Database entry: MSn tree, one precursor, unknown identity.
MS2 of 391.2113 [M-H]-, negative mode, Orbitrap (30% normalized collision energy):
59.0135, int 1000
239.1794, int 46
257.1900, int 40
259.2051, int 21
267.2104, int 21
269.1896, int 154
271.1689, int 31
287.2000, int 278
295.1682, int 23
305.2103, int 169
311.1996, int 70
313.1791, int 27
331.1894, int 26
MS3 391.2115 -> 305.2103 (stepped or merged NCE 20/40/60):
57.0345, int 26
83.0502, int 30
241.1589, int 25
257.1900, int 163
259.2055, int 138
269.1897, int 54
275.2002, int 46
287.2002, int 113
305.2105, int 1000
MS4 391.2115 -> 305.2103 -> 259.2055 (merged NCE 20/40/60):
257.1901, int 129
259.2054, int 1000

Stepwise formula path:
C22H31O6- -(C3H2O3)-> C19H29O3- -(CH2O2)-> C18H27O-
FORMULA	C22H32O6
CLASS	Prenol lipids / Diterpenoids
SMILES	C(=CC(=O)O)(CCC1C(C=O)=CC(O)C2C(C)(C)CCCC12C)COC(C)=O
REPORTED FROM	Acritopappus confertus
